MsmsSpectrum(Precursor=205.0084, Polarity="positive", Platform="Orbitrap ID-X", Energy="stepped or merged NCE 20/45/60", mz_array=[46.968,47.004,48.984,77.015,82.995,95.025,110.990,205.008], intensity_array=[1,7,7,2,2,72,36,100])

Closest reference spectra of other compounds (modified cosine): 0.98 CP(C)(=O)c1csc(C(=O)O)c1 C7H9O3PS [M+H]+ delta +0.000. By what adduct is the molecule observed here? [M+H]+. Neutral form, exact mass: 204.0010. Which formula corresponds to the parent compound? C7H9O3PS. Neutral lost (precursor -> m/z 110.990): C2H7O2P. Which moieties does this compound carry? carboxylic acid, thiophene. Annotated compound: 5-(Dimethylphosphoryl)thiophene-2-carboxylic acid. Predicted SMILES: OC(=O)c1ccc(P(C)(C)=O)s1.
